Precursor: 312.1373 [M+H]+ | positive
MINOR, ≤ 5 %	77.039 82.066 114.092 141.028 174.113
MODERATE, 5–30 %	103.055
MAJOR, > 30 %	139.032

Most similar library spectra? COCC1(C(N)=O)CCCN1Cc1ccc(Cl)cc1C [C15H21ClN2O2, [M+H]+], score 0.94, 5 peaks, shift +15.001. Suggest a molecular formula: C16H22ClNO3. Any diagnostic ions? 77.039 = phenyl. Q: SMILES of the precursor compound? COC(=O)C(O)C1CCN(Cc2ccc(C)c(Cl)c2)CC1. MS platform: Bruker timsTOF Pro 2. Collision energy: 40 eV.
